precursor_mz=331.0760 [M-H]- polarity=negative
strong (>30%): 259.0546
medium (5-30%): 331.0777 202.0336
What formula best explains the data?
C16H16N2O4S
Give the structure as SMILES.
CNC(=O)c1cnc(C=Cc2cccc(OC(C)C(=O)O)c2)s1
Which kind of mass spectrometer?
Bruker timsTOF Pro 2
Energy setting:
20 eV
Collision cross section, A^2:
192.2
